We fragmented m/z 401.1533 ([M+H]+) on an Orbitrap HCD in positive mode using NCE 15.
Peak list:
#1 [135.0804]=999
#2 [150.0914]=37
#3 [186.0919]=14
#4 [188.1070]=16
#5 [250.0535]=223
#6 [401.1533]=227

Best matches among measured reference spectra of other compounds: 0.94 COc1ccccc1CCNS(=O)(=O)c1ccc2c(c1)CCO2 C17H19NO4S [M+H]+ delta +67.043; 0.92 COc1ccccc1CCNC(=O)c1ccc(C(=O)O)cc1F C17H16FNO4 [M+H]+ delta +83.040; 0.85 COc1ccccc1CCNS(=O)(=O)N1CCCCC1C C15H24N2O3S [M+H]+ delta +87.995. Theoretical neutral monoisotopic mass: 400.1457. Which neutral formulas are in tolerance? C12H23F6N4O2P (-0.6 ppm), C21H24N2O4S (+0.9 ppm), C16H22ClF5N4 (+1.8 ppm), C16H31Cl2N2O3P (+2.7 ppm), C14H18F6N6O (+3.5 ppm); 73 CHNOPSFCl formulas within 5 ppm. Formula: C21H24N2O4S. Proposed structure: COc1ccccc1CCNS(=O)(=O)c1cc2c3c(c1)CCC(=O)N3CCC2.
